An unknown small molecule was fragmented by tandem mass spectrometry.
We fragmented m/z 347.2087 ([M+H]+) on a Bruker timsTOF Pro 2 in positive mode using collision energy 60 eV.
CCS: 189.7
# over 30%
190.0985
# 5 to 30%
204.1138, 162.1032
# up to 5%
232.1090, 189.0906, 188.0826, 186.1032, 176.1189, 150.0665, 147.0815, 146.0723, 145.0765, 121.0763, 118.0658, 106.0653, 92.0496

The [M+H]+ assignment implies a neutral mass of 347.2087 - 1.0073 = 346.2014 Da.
Formula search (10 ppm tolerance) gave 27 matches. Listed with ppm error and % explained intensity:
C15H27FN4O4 -0.6 ppm, 96%
C16H31N2O4P -2.1 ppm, 93%
C18H26N4O3 +2.7 ppm, 100%
C14H30F3N2O2P +5.0 ppm, 89%
C11H23FN10O2 +7.1 ppm, 99%
Looks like C18H26N4O3 is the answer: fragments fit, +2.7 ppm, RDBE 8.
Formulas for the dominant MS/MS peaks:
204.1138 C11H14N3O+, loss of C7H13NO2
190.0985 C10H12N3O+, loss of C8H15NO2
162.1032 C9H12N3+, loss of C9H15NO3
In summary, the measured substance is Cc1nn(C)c2[nH]c(=O)c(CCC(=O)N3CC(C)OC(C)C3)c(C)c12, of composition C18H26N4O3.
